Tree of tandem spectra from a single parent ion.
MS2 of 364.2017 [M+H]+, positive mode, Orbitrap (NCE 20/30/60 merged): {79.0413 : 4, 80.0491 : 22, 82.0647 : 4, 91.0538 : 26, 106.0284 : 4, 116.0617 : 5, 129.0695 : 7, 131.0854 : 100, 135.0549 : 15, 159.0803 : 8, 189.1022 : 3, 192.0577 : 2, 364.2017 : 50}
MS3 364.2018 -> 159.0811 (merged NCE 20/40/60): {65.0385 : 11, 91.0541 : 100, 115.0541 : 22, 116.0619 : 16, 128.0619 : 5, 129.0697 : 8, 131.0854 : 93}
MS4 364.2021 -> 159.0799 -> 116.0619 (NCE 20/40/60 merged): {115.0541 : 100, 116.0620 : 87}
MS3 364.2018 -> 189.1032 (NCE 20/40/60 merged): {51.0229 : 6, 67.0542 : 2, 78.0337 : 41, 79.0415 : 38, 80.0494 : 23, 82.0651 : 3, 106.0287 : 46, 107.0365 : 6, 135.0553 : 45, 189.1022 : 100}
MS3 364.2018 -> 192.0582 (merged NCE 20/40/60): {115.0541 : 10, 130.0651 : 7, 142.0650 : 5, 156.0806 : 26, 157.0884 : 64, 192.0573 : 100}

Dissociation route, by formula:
C22H26N3O2+ -(C11H15N3O)-> C11H11O+ -(C2H3O)-> C9H8+
C22H26N3O2+ -(C11H13NO)-> C11H13N2O+
- Give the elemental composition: C22H25N3O2
- Assigned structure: Cc1ccccc1C1(C(=O)NC2CCN(C(=O)c3ccncc3)CC2)CC1
